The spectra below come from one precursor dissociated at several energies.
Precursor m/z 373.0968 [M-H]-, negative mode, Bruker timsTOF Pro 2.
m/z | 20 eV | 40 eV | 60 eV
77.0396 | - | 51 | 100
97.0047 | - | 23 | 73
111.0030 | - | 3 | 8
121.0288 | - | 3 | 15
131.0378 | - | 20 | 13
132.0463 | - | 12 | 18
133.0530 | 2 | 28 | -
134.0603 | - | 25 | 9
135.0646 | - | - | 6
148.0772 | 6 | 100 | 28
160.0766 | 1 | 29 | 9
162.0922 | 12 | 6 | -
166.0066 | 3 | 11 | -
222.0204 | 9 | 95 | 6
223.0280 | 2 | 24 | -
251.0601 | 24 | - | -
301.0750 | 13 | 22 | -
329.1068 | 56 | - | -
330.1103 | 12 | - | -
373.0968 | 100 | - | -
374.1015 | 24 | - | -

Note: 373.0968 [C19H18ClN2O4-] is the top peak at low CE, replaced by 77.0396 [C6H5-] once the energy is high.
FORMULA	C19H19ClN2O4
SMILES	CCN(CC(=O)NCc1ccc(Cl)cc1)C(=O)c1ccc(C(=O)O)cc1
